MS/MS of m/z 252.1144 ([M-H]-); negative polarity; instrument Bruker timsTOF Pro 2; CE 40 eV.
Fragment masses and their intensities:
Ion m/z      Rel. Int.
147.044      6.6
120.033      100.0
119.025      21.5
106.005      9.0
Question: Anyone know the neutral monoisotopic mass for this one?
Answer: 253.1215
Question: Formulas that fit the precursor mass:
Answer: C7H17ClFN7 (-0.5 ppm), C15H15N3O (+0.6 ppm), C12H16FN3O2 (-3.9 ppm); 10 CHNOPSFCl formulas within 10 ppm
Question: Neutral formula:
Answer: C15H15N3O
Question: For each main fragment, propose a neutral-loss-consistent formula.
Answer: 120.033 C6H4N2O-; 119.025 C6H3N2O-; 106.005 C4N3O-
Question: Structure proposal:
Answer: C=C(C)c1nc(C#N)c(NCc2ccc(C)cc2)o1
